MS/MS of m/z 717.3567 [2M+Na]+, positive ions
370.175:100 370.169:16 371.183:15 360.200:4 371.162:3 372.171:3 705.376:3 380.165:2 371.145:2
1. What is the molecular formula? C18H25N3O4
2. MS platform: Bruker timsTOF Pro 2
3. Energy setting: 20 eV
4. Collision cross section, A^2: 260.2
